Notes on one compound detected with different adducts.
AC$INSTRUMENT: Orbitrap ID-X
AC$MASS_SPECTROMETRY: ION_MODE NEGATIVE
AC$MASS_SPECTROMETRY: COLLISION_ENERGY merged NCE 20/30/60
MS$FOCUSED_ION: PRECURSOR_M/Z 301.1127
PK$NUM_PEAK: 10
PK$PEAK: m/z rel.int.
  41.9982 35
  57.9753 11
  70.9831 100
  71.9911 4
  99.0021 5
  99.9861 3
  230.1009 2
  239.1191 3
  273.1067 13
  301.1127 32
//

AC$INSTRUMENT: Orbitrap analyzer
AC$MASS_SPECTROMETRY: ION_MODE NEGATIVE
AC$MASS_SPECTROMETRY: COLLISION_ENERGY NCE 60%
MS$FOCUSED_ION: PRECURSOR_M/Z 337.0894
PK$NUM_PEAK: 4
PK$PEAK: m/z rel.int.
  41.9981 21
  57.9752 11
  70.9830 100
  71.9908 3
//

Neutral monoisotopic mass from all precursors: 302.1200 from 301.1127 as [M-H]-; 302.1200 from 337.0894 as [M+Cl]-.
Which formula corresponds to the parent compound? C15H18N4OS. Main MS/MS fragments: from the [M-H]- precursor, 41.9982 CNO-. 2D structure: Cc1ccc(C)c(C2CCCN2C(=O)Nc2cnns2)c1.
